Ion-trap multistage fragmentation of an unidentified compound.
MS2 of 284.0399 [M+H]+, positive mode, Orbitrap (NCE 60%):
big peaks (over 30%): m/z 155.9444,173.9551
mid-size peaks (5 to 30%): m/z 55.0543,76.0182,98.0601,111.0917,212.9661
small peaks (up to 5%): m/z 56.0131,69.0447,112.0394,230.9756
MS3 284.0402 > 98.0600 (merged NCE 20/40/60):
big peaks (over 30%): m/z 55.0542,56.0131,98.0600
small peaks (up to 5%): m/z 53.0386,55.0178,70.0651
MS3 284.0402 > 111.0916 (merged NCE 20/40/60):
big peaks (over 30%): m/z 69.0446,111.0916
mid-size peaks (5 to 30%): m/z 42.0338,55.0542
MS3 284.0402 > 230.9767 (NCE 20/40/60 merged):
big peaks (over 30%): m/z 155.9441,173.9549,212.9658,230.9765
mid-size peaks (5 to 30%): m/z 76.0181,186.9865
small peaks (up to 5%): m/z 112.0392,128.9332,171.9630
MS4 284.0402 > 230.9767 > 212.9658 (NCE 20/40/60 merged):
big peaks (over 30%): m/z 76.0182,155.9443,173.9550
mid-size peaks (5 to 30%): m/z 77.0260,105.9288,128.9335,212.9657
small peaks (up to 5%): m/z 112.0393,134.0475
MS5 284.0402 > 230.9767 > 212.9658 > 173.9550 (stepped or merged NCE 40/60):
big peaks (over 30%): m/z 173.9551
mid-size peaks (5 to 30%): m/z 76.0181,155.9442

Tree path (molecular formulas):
C11H15BrN3O+ -(C6H7BrN2)-> C5H8NO+
C11H15BrN3O+ -(C5H4BrNO)-> C6H11N2+
formula	C11H14BrN3O
smiles	CN(C(=O)N1CCCC1)c1ccc(Br)cn1
name	N-(5-bromopyridin-2-yl)-N-methylpyrrolidine-1-carboxamide
